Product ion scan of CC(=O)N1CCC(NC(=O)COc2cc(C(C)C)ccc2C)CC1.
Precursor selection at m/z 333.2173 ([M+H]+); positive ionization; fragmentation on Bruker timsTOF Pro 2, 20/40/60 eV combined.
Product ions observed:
Abundant (over 30%): 333.2178 [C19H29N2O3+] / 126.0923 [C7H12NO+] / 84.0813 [C5H10N+] | Less abundant (5 to 30%): 291.2073 [C17H27N2O2+] / 163.1126 [C11H15O+] / 133.1021 [C10H13+] / 105.0708 [C8H9+] / 91.0549 [C7H7+] / 82.0655 [C5H8N+] | Low abundance (up to 5%): 291.1701 [C16H23N2O3+] / 135.0815 [C9H11O+] / 121.0656 [C8H9O+] / 117.0708 [C9H9+] / 83.0729 [C5H9N+] / 72.0448 [C3H6NO+] / 70.0656 [C4H8N+]
